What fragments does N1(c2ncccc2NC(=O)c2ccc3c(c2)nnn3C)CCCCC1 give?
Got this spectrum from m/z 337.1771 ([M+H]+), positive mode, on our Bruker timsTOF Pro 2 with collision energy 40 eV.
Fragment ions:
[picco 176.120 int. 6 / picco 172.088 int. 3 / picco 160.052 int. 61 / picco 148.088 int. 2 / picco 132.045 int. 100 / picco 118.066 int. 5 / picco 117.022 int. 8 / picco 105.034 int. 4 / picco 104.050 int. 37 / picco 77.039 int. 4]
